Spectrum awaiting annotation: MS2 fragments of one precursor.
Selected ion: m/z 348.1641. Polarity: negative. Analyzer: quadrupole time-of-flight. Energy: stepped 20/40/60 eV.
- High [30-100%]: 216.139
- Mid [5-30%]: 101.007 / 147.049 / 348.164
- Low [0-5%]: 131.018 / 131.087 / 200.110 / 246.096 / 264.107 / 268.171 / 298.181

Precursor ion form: [M-H]-. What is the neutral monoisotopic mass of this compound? 349.1712. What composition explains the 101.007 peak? C4H5OS-. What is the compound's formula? C19H27NO3S. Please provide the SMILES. CC(NC(=O)CS(=O)C1CCOCC1)c1ccc2c(c1)CCCC2.
